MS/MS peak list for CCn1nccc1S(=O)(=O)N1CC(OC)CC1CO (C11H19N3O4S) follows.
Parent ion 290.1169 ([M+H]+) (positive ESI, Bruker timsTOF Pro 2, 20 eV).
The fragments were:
80.0499		4 = C5H6N+
82.0654		6 = C5H8N+
97.0764		11 = C5H9N2+
112.0763		3 = C6H10NO+
113.0839		24 = C6H11NO+
139.0871		5
159.0228		13 = C5H7N2O2S+
162.0230		9 = C5H8NO3S+
176.1189		5
177.0339		8
194.0489		3 = C6H12NO4S+
208.1446		4
240.0809		12 = C10H14N3O2S+
258.0912		6 = C10H16N3O3S+
272.1068		18 = C11H18N3O3S+
290.1179		100 = C11H20N3O4S+
